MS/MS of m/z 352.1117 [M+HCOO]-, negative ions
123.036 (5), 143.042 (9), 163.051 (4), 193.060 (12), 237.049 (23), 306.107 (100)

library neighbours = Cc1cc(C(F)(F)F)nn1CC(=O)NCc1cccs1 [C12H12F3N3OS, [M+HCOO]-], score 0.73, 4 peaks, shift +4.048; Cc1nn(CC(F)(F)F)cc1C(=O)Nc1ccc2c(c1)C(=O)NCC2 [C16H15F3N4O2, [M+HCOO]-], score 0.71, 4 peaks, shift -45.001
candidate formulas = C10H13N9O3 (-2.1 ppm), C12H16F3N3O3 (-2.9 ppm), C13H14F5N3 (+8.8 ppm); 38 CHNOPSFCl formulas within 10 ppm
formula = C12H16F3N3O3
precursor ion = C13H17F3N3O5-
fragments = 306.107 C12H15F3N3O3-; 237.049 C11H7F2N2O2-; 193.060 C7H8F3N2O-
neutral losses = CH2O2 (formic acid from the adduct) to 306.107
groups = amide; alcohol; morpholine; pyrazole; trifluoromethyl
smiles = O=C(Cn1cc(CCO)c(C(F)(F)F)n1)N1CCOCC1
instrument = Bruker timsTOF Pro 2
collision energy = 20/40/60 eV combined
ccs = 169.3
